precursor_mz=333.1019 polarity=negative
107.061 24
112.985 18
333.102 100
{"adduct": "[M-H]-", "formula": "C15H18N4O3S", "precursor_ion": "C15H17N4O3S-", "groups": "amide; sulfone; pyridine; pyrazole", "smiles": "CCn1nc(C(=O)Nc2ccnc(S(C)(=O)=O)c2)cc1C1CC1", "name": "5-cyclopropyl-1-ethyl-N-(2-methanesulfonylpyridin-4-yl)-1H-pyrazole-3-carboxamide", "instrument": "Orbitrap ID-X", "collision_energy": "stepped or merged NCE 20/45/60"}
